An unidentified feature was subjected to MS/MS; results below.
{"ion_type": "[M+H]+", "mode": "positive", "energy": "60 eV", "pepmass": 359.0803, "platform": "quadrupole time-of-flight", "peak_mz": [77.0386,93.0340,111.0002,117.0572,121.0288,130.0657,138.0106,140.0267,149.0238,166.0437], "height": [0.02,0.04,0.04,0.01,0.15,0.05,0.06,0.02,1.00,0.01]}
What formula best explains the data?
C18H15ClN2O4
Q: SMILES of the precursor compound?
O=C(NC1CCN(c2ccc(Cl)cc2)C1=O)c1cccc2c1OCO2
